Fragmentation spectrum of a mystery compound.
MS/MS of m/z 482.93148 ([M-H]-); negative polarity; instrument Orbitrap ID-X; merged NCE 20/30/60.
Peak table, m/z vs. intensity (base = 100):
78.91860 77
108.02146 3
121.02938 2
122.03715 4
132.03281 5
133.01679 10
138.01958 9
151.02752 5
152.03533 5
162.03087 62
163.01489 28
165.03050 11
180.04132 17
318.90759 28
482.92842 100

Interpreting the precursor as [M-H]- gives M = 482.93148 + 1.0073, i.e. 483.9388 Da.
Elemental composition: C16H14Br2N4O4, +1.2 ppm, RDBE 11.
Sub-formulas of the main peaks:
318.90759 C9H9Br2N2O-, loss of C7H4N2O3
180.04132 C7H6N3O3-, loss of C9H7Br2NO
165.03050 C7H5N2O3-, loss of C9H8Br2N2O
163.01489 C7H3N2O3-, loss of C9H10Br2N2O
162.03087 C7H4N3O2-, loss of C9H9Br2NO2
138.01958 C6H4NO3-, loss of C10H9Br2N3O
133.01679 C7H3NO2-, loss of C9H10Br2N3O2
132.03281 C7H4N2O-, loss of C9H9Br2N2O3
78.91860 Br-, loss of C16H13BrN4O4; bromide
Substructure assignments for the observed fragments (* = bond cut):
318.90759 *NC(=O)CNc1cc(Br)c(C)c(Br)c1
180.04132 *NN=Cc1cc([N+](=O)[O-])ccc1O
165.03050 *N=Cc1cc([N+](=O)[O-])ccc1O
163.01489 *N=Cc1cc([N+](=O)[O-])ccc1O
Confirmed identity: L67, C16H14Br2N4O4, Cc1c(Br)cc(NCC(=O)NN=Cc2cc([N+](=O)[O-])ccc2O)cc1Br
